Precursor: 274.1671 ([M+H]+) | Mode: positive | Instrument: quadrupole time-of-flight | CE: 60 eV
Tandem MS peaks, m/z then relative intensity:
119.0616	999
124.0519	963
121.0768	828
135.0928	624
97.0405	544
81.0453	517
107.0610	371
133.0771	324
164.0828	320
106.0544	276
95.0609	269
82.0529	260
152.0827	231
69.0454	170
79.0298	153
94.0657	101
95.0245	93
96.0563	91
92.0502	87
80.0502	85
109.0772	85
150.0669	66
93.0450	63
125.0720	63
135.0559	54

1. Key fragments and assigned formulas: 135.0928 C8H11N2+, 133.0771 C8H9N2+, 124.0519 C5H6N3O+, 121.0768 C7H9N2+, 119.0616 C7H7N2+, 107.0610 C6H7N2+, 97.0405 C4H5N2O+, 81.0453 C4H5N2+
2. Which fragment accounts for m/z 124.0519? C5H6N3O+
3. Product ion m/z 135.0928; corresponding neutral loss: C6H9N3O
4. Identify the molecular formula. C14H19N5O
5. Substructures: aniline nitrogen, imidazole
6. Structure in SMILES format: CCn1ccnc(NCC2CCc3nccn3C2)c1=O
7. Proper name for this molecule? 1-ethyl-3-[({5H,6H,7H,8H-imidazo[1,2-a]pyridin-6-yl}methyl)amino]-1,2-dihydropyrazin-2-one
